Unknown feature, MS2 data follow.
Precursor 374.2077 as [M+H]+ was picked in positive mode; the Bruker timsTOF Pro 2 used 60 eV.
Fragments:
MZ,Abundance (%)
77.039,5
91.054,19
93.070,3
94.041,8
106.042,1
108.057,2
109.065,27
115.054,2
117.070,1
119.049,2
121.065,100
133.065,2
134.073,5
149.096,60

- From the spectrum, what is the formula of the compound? C20H27N3O4
- Which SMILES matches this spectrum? COc1ccc(C(C)(C)C(=O)N2CCOC(c3noc(C(C)C)n3)C2)cc1
- Exam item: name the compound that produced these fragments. 2-(4-methoxyphenyl)-2-methyl-1-{2-[5-(propan-2-yl)-1,2,4-oxadiazol-3-yl]morpholin-4-yl}propan-1-one
